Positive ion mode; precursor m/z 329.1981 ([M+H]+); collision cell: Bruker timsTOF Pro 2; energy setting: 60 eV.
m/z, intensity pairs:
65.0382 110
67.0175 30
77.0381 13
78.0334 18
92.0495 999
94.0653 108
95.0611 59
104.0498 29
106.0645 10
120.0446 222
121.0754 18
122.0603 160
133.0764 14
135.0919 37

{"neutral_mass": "328.1899", "candidate_formulas": "C18H24N4O2 (+2.7 ppm), C18H32OS2 (+4.2 ppm), C23H24N2 (-9.5 ppm); 29 CHNOPSFCl formulas within 10 ppm", "formula": "C18H24N4O2", "smiles": "CCOCC1CN(C(=O)c2cccnc2C)CC1c1cnn(C)c1"}
